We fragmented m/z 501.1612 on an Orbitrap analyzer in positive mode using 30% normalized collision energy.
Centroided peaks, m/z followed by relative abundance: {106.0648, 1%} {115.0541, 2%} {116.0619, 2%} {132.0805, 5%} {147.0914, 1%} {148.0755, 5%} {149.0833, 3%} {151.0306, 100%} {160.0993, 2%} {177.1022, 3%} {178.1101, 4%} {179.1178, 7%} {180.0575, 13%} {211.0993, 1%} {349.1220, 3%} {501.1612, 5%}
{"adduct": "[M+H]+", "formula": "C26H29ClN2O4S", "rdbe": "13", "smiles": "COc1ccc(S(=O)(=O)N(CCO)c2ccccc2CN(C)CC=Cc2ccc(Cl)cc2)cc1", "name": "kn-93"}
